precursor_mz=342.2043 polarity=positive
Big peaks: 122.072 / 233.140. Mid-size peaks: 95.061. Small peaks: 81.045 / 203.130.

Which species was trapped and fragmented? [M+H]+
Which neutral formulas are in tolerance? C17H23N7O (+1.8 ppm), C16H27F4NO2 (-2.3 ppm), C17H31N3S2 (+3.2 ppm), C14H29F2N3O2S (+6.4 ppm); 32 CHNOPSFCl formulas within 10 ppm
Chemical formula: C17H23N7O
Assign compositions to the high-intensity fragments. 233.140 C12H17N4O+; 122.072 C6H8N3+; 95.061 C5H7N2+
Note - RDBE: 10
Canonical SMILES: CNc1nc(C)cc(C(=O)N2CCCC2Cn2cc(C3CC3)nn2)n1
MS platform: Bruker timsTOF Pro 2
Which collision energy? 40 eV
Collision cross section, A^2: 180.3
